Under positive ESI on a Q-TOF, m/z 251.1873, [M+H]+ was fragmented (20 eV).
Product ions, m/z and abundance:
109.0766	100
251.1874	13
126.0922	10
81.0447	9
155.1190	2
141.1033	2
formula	C13H22N4O
smiles	C1(=O)CCCN1CC(C)NCc1ccnn1CC
name	1-(2-{[(1-ethyl-1H-pyrazol-5-yl)methyl]amino}propyl)pyrrolidin-2-one
